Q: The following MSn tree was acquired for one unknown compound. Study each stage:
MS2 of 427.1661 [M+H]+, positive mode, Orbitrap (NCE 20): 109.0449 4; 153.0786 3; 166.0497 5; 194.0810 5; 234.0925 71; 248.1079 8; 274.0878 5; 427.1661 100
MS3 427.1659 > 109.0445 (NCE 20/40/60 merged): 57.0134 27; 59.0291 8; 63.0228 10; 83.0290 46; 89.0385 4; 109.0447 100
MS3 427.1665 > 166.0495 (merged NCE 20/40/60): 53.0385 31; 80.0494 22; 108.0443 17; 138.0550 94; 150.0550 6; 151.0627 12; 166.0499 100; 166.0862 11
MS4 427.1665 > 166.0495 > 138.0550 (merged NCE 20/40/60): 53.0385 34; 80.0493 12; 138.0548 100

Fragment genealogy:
C23H24FN2O5+ -(C16H18N2O5)-> C7H6F+
C23H24FN2O5+ -(C15H16FNO2)-> C8H8NO3+ -(CO)-> C7H8NO2+
Formula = C23H23FN2O5
Smiles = COc1ccc(NC(=O)Cn2cc(OCc3ccccc3F)c(=O)cc2C)c(OC)c1
